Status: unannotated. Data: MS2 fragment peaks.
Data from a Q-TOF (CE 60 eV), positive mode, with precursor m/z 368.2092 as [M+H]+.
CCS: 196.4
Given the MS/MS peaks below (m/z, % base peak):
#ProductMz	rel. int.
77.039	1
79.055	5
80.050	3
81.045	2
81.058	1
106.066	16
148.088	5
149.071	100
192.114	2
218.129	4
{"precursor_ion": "C20H26N5O2+", "formula": "C20H25N5O2", "smiles": "c1cccc(C(C(N)=O)N2CCN(C(=O)c3cc(C4CC4)n(C)n3)CC2)c1"}
